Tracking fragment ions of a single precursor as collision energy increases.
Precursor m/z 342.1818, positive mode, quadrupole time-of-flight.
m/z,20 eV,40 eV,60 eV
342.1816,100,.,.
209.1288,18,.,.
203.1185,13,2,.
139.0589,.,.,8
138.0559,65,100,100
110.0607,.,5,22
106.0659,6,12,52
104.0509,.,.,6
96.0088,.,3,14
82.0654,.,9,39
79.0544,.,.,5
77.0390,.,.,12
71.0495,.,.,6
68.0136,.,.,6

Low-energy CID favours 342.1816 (C19H24N3O3+), whereas high-energy CID favours 138.0559 (C7H8NO2+).
{"adduct": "[M+H]+", "fragments": "209.1288 C11H17N2O2+, 203.1185 C12H15N2O+, 138.0559 C7H8NO2+, 110.0607 C6H8NO+, 106.0659 C7H8N+, 96.0088 C4H2NO2+, 82.0654 C5H8N+, 77.0390 C6H5+", "formula": "C19H23N3O3", "smiles": "CCN(C(=O)c1ncoc1C(C)C)C1CCN(c2ccccc2)C1=O"}
